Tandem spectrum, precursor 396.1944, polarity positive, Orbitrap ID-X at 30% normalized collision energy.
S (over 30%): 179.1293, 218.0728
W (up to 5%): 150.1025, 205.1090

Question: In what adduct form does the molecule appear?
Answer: [M+H]+
Question: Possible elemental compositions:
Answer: C20H22FN7O (+0.3 ppm), C12H26FN9O3S (+2.0 ppm), C16H31Cl2N5O2 (+4.2 ppm), C19H27ClFN5O (-4.3 ppm); 40 CHNOPSFCl formulas within 5 ppm
Question: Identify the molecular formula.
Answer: C20H22FN7O
Question: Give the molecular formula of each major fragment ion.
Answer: 218.0728 C11H9FN3O+, 205.1090 C10H13N4O+, 179.1293 C9H15N4+, 150.1025 C8H12N3+
Question: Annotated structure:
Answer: Cc1cc(NC(=O)N2CCCC(c3ccnc(N)n3)C2)nn1-c1cccc(F)c1
